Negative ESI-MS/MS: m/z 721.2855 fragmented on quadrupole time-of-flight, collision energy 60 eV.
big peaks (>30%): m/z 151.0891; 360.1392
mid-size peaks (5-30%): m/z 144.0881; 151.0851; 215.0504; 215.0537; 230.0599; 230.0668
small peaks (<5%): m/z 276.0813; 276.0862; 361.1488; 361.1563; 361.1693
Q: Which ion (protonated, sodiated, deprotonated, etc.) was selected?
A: [2M-H]-
Q: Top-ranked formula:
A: C18H23N3O3S
Q: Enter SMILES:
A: Cc1ccc2c(c1)CCC2NS(=O)(=O)c1cnn(C2CCOCC2)c1
Q: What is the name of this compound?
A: N-(5-methyl-2,3-dihydro-1H-inden-1-yl)-1-(oxan-4-yl)-1H-pyrazole-4-sulfonamide
